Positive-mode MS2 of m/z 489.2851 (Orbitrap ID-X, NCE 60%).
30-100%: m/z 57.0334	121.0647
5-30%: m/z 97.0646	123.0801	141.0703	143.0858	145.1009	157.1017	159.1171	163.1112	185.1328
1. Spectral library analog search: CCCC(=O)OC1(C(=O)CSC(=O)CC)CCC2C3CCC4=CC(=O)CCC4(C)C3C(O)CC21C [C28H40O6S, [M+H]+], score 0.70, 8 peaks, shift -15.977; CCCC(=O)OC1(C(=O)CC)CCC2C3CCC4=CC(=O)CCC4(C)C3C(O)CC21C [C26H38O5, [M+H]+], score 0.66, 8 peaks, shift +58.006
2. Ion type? [M+H]+
3. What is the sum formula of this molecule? C28H40O7
4. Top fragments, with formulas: 185.1328 C14H17+; 163.1112 C11H15O+; 145.1009 C11H13+; 143.0858 C11H11+; 123.0801 C8H11O+; 121.0647 C8H9O+; 97.0646 C6H9O+; 57.0334 C3H5O+
5. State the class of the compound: Lipids and lipid-like molecules > Steroids and steroid derivatives > Pregnane steroids
6. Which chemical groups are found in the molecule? ester, ketone, alcohol, steroid-type tetracycle
7. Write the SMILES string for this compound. CCCC(=O)OC1(C(=O)COC(=O)CC)CCC2C3CCC4=CC(=O)CCC4(C)C3C(O)CC21C
8. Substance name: Hydrocortisone buteprate
